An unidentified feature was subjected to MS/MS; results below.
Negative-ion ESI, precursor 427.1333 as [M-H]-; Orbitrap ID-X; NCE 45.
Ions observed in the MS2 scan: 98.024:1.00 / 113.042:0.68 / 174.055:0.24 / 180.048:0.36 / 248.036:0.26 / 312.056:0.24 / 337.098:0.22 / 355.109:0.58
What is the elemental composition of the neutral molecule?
C22H24N2O5S
What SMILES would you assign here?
CCOC(=O)c1c(CC(C)C)csc1NC(=O)c1cccc(N2C(=O)CCC2=O)c1
